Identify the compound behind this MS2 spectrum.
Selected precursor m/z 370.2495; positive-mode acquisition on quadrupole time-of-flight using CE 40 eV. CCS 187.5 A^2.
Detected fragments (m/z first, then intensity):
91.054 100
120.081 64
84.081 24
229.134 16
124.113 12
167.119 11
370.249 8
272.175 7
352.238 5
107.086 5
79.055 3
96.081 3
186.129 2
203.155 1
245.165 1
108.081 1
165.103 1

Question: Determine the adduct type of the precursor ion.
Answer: [M+H]+
Question: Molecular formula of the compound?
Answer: C22H31N3O2
Question: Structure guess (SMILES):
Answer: CC1(O)CC2CC1CC2NC(=O)NC1C2CCC1N(Cc1ccccc1)C2
